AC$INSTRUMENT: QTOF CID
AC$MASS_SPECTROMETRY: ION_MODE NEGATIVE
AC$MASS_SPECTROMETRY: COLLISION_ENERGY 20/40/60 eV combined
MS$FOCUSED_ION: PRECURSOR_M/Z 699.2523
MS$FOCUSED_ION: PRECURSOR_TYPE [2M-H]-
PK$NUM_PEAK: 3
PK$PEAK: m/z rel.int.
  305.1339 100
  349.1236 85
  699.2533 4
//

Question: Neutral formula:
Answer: C17H22N2O4S
Question: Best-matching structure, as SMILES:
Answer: NS(=O)(=O)c1ccc(N2CCCC3(CC=CCC3)C2)c(C(=O)O)c1
